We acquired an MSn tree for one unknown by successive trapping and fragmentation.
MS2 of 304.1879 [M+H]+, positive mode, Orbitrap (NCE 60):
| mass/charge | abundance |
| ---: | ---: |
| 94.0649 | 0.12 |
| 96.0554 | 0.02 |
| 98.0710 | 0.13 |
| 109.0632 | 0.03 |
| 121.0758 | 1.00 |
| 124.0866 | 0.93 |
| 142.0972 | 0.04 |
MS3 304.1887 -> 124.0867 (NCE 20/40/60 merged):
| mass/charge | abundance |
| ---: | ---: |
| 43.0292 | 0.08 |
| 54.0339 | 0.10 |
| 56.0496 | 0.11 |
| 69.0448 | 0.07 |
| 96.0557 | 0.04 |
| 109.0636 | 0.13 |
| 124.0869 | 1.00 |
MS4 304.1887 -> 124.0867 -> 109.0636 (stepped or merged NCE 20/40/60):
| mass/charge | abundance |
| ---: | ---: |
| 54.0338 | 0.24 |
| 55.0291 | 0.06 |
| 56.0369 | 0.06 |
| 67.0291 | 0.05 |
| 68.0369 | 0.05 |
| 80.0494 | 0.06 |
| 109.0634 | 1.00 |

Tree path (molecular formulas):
C14H22N7O+ -(C8H12N4O)-> C6H10N3+ -(CH3)-> C5H7N3+
formula: C14H21N7O
smiles: CCc1nc(C(C)NC(=O)NC2CCCc3cn[nH]c32)n[nH]1
